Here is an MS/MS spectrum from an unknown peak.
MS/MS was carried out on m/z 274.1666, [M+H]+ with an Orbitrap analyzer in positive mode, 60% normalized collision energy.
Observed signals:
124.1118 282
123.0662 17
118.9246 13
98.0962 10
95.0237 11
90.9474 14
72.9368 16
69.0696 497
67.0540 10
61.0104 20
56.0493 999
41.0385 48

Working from [M+H]+: M = 274.1666 - 1.0073 = 273.1593 Da.
Elemental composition C14H19N5O (+1.3 ppm, RDBE 8), picked from 5 formulas within 5 ppm.
Explaining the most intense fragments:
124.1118 C8H14N+, loss of C6H6N4O
69.0696 C5H9+, loss of C9H11N5O
56.0493 C3H6N+, loss of C11H14N4O
41.0385 C3H5+, loss of C11H15N5O
Note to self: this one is Cn1ccc(-c2noc(C3CCN3C3CCCC3)n2)n1, C14H19N5O.
